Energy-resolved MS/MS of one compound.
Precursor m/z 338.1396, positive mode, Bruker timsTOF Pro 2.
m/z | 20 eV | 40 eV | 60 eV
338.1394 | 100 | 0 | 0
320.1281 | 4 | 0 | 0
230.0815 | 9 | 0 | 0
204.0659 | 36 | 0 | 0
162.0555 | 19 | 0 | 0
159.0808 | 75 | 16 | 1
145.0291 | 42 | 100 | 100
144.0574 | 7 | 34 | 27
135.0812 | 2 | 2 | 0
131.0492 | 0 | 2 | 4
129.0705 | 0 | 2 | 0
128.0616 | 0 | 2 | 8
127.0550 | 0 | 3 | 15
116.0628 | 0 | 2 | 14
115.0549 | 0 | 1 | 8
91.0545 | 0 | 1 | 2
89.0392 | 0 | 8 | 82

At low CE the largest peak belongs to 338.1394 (C20H20NO4+); by high CE, 145.0291 (C9H5O2+) is largest.
ADDUCT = [M+H]+
FORMULA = C20H19NO4
SMILES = COc1cccc(C2CC(O)CN2C(=O)c2cc3ccccc3o2)c1
